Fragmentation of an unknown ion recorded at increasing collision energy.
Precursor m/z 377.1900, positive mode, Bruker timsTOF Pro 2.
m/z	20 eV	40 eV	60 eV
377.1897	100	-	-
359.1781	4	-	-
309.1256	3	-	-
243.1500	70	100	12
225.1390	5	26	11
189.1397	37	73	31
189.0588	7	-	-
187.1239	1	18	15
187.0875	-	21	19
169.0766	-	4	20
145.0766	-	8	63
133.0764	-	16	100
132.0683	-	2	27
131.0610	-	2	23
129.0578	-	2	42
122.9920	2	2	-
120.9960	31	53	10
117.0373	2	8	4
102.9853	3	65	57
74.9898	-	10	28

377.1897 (C20H29N2O3S+) is most intense at low collision energy but is overtaken by 133.0764 (C8H9N2+) at high collision energy.
How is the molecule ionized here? [M+H]+
So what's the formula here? C20H28N2O3S
Best-matching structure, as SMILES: CC(C)Cn1ccc2cc(NC(=O)CCS(=O)(=O)C3CCCC3)ccc21
